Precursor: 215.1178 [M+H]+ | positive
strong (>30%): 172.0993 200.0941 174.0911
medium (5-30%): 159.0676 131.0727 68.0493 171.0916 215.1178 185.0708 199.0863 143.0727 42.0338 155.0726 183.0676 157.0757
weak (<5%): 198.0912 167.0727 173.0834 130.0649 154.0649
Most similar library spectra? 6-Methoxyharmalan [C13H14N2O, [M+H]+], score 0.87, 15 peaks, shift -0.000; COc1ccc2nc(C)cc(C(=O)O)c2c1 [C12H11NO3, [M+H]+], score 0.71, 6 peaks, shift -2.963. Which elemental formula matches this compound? C13H14N2O. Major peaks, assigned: 200.0941 C12H12N2O+, 174.0911 C11H12NO+, 172.0993 C11H12N2+. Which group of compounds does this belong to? Alkaloids and derivatives > Harmala alkaloids. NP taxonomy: Alkaloids / Tryptophan alkaloids / Carboline alkaloids. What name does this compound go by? harmaline. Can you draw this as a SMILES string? COc1ccc2c3c([nH]c2c1)C(C)=NCC3. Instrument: Orbitrap ID-X. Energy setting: NCE 60.
